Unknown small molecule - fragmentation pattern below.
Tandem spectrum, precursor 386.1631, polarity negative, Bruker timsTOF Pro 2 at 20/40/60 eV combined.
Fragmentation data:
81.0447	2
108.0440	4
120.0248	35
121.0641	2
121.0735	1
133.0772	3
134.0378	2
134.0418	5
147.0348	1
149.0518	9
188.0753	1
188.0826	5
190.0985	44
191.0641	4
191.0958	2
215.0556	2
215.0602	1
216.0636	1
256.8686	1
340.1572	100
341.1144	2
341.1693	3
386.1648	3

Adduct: [M+HCOO]-
Precursor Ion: C19H21FN5O3-
Fragments: 340.1572 C18H19FN5O-, 190.0985 C10H12N3O-, 149.0518 C8H6FN2-, 134.0418 C8H5FN-, 120.0248 C7H3FN-
Neutral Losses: CH2O2 (formic acid from the adduct) to 340.1572
Formula: C18H20FN5O
Groups: lactam; secondary amine; nitrile; benzene ring; pyrazole; aryl fluoride
Smiles: CN1C(=O)CCC(NCc2ccc(C#N)c(F)c2)C1c1ccnn1C
